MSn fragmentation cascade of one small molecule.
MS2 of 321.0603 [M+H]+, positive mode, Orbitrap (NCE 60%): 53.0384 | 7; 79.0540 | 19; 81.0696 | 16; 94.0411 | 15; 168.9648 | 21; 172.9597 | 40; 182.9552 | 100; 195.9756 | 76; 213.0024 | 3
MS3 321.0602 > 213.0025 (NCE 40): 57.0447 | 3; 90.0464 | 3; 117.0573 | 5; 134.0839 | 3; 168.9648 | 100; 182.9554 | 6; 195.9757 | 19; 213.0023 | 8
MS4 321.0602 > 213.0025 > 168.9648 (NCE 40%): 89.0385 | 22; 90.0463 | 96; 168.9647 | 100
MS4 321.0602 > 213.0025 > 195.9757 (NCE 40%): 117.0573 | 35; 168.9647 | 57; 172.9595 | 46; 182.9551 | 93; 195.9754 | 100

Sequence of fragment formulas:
C15H18BrN2O+ -(C7H8O)-> C8H10BrN2+ -(CH4N2)-> C7H6Br+
C15H18BrN2O+ -(C7H8O)-> C8H10BrN2+ -(H3N)-> C8H7BrN+
Formula: C15H17BrN2O
Smiles: CC(=NNC(=O)C1CC12CCC2)c1ccc(Br)cc1
